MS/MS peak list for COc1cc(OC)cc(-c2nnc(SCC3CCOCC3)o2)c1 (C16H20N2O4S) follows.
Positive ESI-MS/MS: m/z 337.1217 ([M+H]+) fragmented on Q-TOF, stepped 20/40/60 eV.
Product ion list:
69.0703  8 "C5H9+" / 79.0546  6 "C6H7+" / 81.0703  14 "C6H9+" / 99.0813  100 "C6H11O+" / 122.0372  6 "C7H6O2+" / 137.0605  4 "C8H9O2+" / 163.0632  6 / 164.0713  4 / 196.0431  4 / 205.0615  4 "C10H9N2O3+"
239.0490  15 "C10H11N2O3S+" / 337.1223  17 "C16H21N2O4S+"
